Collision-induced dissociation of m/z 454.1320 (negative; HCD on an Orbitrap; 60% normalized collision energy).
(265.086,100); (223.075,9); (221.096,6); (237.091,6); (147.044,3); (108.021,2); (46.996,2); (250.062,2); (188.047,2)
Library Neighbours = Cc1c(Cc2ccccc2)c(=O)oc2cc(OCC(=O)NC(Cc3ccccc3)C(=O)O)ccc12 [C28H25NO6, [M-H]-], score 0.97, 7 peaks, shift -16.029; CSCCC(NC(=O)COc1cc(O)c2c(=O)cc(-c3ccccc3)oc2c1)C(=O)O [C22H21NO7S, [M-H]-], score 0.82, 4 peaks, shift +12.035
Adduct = [M-H]-
Formula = C24H25NO6S
Precursor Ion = C24H24NO6S-
Fragments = 265.086 C17H13O3-; 237.091 C16H13O2-; 223.075 C15H11O2-; 221.096 C16H13O-; 147.044 C9H7O2-
Rdbe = 13
Class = Organic acids and derivatives > Carboxylic acids and derivatives > Amino acids, peptides, and analogues
Smiles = CSCCC(NC(=O)COc1ccc2c(C)c(Cc3ccccc3)c(=O)oc2c1)C(=O)O
Name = EiM07-17099
